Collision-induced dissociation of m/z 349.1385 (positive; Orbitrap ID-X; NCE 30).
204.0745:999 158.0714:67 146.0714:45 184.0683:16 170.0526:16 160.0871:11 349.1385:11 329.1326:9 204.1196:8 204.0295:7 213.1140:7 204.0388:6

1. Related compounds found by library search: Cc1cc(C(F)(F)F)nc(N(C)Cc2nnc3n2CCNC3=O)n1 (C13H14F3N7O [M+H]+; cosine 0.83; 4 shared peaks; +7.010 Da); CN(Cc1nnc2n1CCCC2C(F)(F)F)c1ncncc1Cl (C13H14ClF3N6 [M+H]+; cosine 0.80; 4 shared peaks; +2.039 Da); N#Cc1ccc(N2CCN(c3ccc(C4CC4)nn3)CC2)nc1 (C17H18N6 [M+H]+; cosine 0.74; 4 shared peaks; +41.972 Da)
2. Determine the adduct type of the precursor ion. [M+H]+
3. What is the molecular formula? C16H15F3N6
4. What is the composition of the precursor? C16H16F3N6+
5. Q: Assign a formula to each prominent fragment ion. 204.0745 C8H9F3N3+; 158.0714 C9H8N3+; 146.0714 C8H8N3+
6. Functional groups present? tertiary amine, benzene ring, pyrazole, trifluoromethyl
7. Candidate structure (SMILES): FC(F)(F)c1cc2n(n1)CCN(Cc1nncn1-c1ccccc1)C2
